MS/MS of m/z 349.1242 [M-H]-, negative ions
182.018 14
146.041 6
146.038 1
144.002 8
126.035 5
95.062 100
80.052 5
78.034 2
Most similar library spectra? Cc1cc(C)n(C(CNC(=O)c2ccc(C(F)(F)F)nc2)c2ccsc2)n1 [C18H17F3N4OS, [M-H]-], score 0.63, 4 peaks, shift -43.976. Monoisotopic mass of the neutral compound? 350.1310. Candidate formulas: C17H20ClFN4O (+1.5 ppm), C17H22F4OS (-3.6 ppm), C16H25Cl2FN2O (-3.8 ppm), C8H24Cl2N8O3 (-9.6 ppm); 81 CHNOPSFCl formulas within 10 ppm. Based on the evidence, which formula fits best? C17H20ClFN4O. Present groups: amide; aniline nitrogen; benzene ring; piperazine; pyrazole; aryl fluoride; aryl chloride. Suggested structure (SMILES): N1(C(=O)c2n[nH]c(C)c2C)CCN(c2ccc(Cl)c(F)c2)CC1C. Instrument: Bruker timsTOF Pro 2. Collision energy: 60 eV. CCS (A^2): 189.5.
